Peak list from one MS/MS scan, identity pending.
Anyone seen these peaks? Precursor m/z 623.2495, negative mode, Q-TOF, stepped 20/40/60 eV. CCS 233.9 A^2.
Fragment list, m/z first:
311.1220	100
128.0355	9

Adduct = [2M-H]-
Neutral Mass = 312.1285
Fragments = 128.0355 C5H6NO3-
Formula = C15H18F2N2O3
Rdbe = 7
Name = 3-[(5,7-difluoro-1-methyl-1,2,3,4-tetrahydroisoquinoline-2-carbonyl)amino]-2-methylpropanoic acid
Smiles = CC(CNC(=O)N1CCc2c(F)cc(F)cc2C1C)C(=O)O
